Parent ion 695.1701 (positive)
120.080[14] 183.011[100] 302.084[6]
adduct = [2M+H]+
neutral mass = 347.0827
formula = C17H17NO5S
diagnostic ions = 120.080 = phenylalanine immonium
name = (2S)-2-[(3-methanesulfonylphenyl)formamido]-3-phenylpropanoic acid
smiles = CS(=O)(=O)c1cccc(C(=O)NC(Cc2ccccc2)C(=O)O)c1
instrument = Bruker timsTOF Pro 2
collision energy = 60 eV
ccs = 247.3
